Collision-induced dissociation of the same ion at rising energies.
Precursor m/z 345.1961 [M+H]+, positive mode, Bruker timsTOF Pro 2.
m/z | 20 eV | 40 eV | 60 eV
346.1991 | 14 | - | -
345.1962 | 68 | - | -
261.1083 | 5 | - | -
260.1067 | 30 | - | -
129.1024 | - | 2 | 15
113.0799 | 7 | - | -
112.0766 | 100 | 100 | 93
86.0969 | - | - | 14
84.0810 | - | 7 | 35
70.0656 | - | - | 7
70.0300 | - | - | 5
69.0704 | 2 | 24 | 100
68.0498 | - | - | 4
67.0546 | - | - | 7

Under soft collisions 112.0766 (C6H10NO+) leads; under hard collisions 69.0704 (C5H9+) leads.
Question: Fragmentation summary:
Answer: 260.1067 C10H18N3O3S+, 129.1024 C6H13N2O+, 112.0766 C6H10NO+, 86.0969 C5H12N+, 84.0810 C5H10N+, 69.0704 C5H9+
Question: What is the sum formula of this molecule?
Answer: C15H28N4O3S
Question: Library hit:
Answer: 1-(piperidine-1-carbonyl)-4-(piperidine-1-sulfonyl)piperazine
Question: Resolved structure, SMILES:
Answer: O=C(N1CCCCC1)N1CCN(S(=O)(=O)N2CCCCC2)CC1
